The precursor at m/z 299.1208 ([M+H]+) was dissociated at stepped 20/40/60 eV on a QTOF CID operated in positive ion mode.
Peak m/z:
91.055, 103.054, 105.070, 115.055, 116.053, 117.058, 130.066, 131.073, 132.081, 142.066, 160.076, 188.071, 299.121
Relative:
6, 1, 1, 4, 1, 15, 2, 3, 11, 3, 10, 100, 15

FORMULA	C14H16F2N2O3
SMILES	C(O)(CNC(=O)c1ccc2c(c1)CCC(=O)N2C)C(F)F
NAME	N-(3,3-difluoro-2-hydroxypropyl)-1-methyl-2-oxo-1,2,3,4-tetrahydroquinoline-6-carboxamide
